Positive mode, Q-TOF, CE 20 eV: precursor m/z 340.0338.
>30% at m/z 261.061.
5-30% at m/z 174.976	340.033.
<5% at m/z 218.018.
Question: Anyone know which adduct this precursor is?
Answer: [M+H]+
Question: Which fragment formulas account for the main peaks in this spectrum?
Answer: 261.061 C11H12ClF2N2O+, 218.018 C9H7ClF2NO+, 174.976 C7H2ClF2O+
Question: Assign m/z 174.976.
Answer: C7H2ClF2O+
Question: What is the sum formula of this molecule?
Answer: C11H12ClF2N3O3S
Question: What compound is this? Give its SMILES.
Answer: NS(=O)(=O)N1CCN(C(=O)c2cc(F)c(Cl)cc2F)CC1
